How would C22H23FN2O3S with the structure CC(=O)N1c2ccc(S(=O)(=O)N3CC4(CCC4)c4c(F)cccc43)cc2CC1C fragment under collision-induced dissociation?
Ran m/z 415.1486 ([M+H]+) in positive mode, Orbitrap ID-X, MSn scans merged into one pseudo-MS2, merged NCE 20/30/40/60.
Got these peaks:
Dominant (>30%): m/z 148.0557
Intermediate (5-30%): m/z 238.0533	177.0949	176.0871	174.0915	148.0759	119.0491	75.0228
